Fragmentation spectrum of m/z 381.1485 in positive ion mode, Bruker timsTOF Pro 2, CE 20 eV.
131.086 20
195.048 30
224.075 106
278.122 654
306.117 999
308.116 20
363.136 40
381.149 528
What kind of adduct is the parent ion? [M+H]+
What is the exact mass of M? 380.1406
Give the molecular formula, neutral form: C18H24N2O5S
What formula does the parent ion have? C18H25N2O5S+
Give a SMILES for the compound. C(=O)(NCC(=O)O)C1CCN(S(=O)(=O)c2ccc3c(c2)CCCC3)CC1
What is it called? 2-{[1-(5,6,7,8-tetrahydronaphthalene-2-sulfonyl)piperidin-4-yl]formamido}acetic acid
